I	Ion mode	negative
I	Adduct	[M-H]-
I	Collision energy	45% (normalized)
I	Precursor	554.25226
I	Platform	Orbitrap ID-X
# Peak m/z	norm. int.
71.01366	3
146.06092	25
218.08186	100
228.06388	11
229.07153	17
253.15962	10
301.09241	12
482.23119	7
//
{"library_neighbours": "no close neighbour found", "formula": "C32H36F3NO4", "fragments": "229.07153 C11H10F3NO-; 218.08186 C12H12NO3-; 146.06092 C9H8NO-", "smiles": "Cc1cc(OC(CCC(F)(F)F)c2ccc(C(=O)NCCC(=O)O)cc2)cc(C)c1-c1ccc(C(C)(C)C)cc1", "name": "Adomeglivant"}
